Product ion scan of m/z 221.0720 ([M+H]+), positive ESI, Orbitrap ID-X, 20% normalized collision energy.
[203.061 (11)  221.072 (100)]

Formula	C11H9FN2O2
Precursor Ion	C11H10FN2O2+
Groups	carboxylic acid, benzene ring, pyrazole, aryl fluoride
Smiles	Cc1cc(C(=O)O)nn1-c1ccc(F)cc1
